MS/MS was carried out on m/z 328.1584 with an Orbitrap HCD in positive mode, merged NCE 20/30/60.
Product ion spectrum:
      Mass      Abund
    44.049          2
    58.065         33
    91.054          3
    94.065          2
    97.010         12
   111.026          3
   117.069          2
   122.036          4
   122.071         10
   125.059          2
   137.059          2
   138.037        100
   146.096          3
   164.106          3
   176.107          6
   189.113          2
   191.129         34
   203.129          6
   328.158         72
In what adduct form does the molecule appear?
[M+H]+
Monoisotopic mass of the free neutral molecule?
327.1518
Write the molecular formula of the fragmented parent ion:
C17H22N5S+
Product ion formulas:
191.129 C10H15N4+, 138.037 C7H8NS+, 58.065 C3H8N+
What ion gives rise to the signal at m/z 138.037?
C7H8NS+
Which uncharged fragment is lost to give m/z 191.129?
C7H7NS
Proposed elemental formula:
C17H21N5S
Structure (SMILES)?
c1cnc(N2CC3CN(Cc4nc5c(s4)CCC5)CC3C2)nc1
